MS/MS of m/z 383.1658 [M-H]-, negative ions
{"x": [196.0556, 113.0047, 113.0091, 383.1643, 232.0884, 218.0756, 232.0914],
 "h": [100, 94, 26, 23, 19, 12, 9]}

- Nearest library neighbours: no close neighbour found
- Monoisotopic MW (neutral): 384.1732
- Composition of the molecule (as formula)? C19H24N6OS
- Interpreted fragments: 232.0914 C12H14N3S-, 218.0756 C11H12N3S-, 196.0556 C8H10N3OS-
- How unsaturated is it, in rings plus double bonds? 11
- Putative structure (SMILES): Cc1ccc(C)c(-n2c(C)nnc2SCC(=O)NCCCn2cccn2)c1
- MS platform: Bruker timsTOF Pro 2
- Which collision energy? 20 eV
- Collision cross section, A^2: 190.4
